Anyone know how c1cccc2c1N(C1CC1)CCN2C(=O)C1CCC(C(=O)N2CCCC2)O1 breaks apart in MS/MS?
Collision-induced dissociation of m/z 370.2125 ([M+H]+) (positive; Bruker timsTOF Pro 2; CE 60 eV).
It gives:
[70.065,20%]
[72.081,14%]
[98.060,89%]
[124.076,10%]
[140.108,100%]
[168.102,20%]
[213.103,12%]
[227.118,12%]
Ion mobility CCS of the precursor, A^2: 190.6
